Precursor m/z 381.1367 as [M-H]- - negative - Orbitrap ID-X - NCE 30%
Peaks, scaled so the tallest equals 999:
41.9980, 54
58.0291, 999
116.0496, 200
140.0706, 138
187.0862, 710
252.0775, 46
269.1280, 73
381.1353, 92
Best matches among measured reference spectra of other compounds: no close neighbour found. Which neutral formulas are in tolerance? C17H28F2O3S2 (-2.1 ppm), C22H23ClN2O2 (-2.2 ppm), C13H25ClFN6O2P (-2.5 ppm), C13H16F2N10O2 (+3.7 ppm), C20H22ClF3N2 (+4.2 ppm); 57 CHNOPSFCl formulas within 5 ppm. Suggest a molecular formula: C22H23ClN2O2. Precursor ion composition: C22H22ClN2O2-. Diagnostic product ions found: 41.9980 = cyanate. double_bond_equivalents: 12. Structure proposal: C1CC(O)(c2ccc(Cl)cc2)CCN1C(=O)CCc1c[nH]c2ccccc12.
